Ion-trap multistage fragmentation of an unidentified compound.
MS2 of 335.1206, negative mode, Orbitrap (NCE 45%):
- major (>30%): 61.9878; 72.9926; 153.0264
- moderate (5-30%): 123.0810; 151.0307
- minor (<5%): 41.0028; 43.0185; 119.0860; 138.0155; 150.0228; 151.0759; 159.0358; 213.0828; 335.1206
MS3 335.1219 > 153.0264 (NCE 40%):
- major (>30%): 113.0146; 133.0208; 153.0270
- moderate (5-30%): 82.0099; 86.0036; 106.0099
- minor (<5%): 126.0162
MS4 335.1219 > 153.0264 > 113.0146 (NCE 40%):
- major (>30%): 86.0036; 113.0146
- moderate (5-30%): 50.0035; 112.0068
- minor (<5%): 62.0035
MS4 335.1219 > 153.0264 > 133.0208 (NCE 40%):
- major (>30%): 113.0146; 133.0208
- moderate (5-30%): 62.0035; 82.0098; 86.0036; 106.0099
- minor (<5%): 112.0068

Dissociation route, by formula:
C17H17F2N2O3- -(C10H14O3)-> C7H3F2N2- -(F2H2)-> C7HN2-
C17H17F2N2O3- -(C10H14O3)-> C7H3F2N2- -(FH)-> C7H2FN2-
{"adduct": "[M-H]-", "formula": "C17H18F2N2O3", "smiles": "N#Cc1cc(F)c(N2CCC(C3CCC(C(=O)O)O3)CC2)c(F)c1"}
